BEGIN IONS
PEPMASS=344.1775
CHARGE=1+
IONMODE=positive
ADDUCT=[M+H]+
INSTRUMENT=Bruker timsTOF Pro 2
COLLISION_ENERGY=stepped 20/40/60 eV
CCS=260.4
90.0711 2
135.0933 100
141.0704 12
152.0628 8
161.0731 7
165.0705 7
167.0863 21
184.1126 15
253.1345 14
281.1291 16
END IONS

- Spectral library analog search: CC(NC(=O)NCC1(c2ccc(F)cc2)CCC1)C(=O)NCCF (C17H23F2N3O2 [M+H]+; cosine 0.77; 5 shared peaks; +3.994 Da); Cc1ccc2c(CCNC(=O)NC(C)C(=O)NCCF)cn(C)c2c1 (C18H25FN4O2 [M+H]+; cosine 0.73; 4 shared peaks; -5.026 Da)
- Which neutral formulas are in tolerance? C19H22FN3O2 (+1.8 ppm), C12H27F2N5S2 (+7.7 ppm), C24H22FN (-9.9 ppm); 44 CHNOPSFCl formulas within 10 ppm
- State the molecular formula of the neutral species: C19H22FN3O2
- rdbe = 10
- Moieties: amide; urea; benzene ring
- In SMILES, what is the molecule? O=C(NC(C)C(=O)NCCF)NC1CC1c1ccc2ccccc2c1
